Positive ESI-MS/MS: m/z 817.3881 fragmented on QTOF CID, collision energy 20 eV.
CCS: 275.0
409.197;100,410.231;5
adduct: [2M+H]+
neutral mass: 408.1910
formula: C21H24N6O3
precursor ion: C42H49N12O6+
fragments: 409.197 C21H25N6O3+
rdbe: 13
